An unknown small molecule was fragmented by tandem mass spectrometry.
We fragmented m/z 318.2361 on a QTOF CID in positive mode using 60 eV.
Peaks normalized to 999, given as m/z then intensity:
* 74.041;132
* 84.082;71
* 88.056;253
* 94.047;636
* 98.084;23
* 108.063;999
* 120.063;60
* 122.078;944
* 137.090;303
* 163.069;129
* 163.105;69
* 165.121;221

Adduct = [M+H]+
Neutral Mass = 317.2279
Precursor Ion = C16H30F2N3O+
Fragments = 122.078 C5H10F2N+; 108.063 C4H8F2N+; 94.047 C3H6F2N+
Formula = C16H29F2N3O
Rdbe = 3
Groups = tertiary amine, urea
Smiles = CC1(C)CCCCC1NC(=O)N1CCCN(CC(F)F)CC1
